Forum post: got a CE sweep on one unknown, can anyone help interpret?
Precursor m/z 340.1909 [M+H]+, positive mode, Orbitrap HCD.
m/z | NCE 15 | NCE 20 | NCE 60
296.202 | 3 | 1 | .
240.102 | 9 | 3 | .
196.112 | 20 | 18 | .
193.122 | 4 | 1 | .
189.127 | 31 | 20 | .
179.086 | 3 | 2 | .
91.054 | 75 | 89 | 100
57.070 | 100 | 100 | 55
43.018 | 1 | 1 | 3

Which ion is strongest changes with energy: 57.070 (C4H9+) at the low end, 91.054 (C7H7+) at the high end.
Formula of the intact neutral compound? C21H25NO3
Top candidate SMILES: CC(C)(C)C(=O)CC(NC(=O)OCc1ccccc1)c1ccccc1
